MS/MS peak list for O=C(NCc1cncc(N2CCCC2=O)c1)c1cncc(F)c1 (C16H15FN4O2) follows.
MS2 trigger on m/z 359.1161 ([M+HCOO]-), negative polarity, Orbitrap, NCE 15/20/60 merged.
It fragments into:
≤ 5 % at m/z 41.9979 / 50.0029 / 216.0762.
5–30 % at m/z 44.9976 / 76.0184 / 161.0707.
> 30 % at m/z 96.0246 / 313.1089.
